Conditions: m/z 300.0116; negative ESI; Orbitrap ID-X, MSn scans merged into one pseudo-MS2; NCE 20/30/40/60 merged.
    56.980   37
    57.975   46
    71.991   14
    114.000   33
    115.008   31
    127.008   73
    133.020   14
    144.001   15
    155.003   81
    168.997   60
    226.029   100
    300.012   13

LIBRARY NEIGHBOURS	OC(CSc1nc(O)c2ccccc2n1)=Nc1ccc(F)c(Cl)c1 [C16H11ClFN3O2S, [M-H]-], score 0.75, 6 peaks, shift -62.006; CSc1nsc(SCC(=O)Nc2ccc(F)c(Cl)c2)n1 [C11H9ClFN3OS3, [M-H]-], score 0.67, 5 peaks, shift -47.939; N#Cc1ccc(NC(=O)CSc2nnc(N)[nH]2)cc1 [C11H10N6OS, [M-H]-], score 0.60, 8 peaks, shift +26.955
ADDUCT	[M-H]-
FORMULA	C10H9ClFN5OS
CLASS	Benzene and substituted derivatives / Anilides
GROUPS	amide, thioether, benzene ring, aryl fluoride, aryl chloride
SMILES	Nc1nc(SCC(=O)Nc2ccc(F)c(Cl)c2)n[nH]1
